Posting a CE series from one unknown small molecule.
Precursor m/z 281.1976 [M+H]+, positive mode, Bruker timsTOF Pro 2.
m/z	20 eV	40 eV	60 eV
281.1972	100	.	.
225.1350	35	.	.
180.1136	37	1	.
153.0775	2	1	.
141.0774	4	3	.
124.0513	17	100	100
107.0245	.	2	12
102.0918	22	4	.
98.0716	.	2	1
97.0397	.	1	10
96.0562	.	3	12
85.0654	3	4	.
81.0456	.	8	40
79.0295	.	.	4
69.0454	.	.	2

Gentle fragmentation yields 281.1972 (C14H25N4O2+) as the main ion, while stronger fragmentation makes 124.0513 (C5H6N3O+) the main ion.
Which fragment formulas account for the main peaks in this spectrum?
225.1350 C10H17N4O2+, 180.1136 C9H14N3O+, 124.0513 C5H6N3O+, 107.0245 C5H3N2O+, 102.0918 C5H12NO+, 96.0562 C4H6N3+, 81.0456 C4H5N2+
Neutral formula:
C14H24N4O2
Which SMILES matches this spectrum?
CCC(C)n1ncc(NC(=O)NC2CCOCC2)c1C
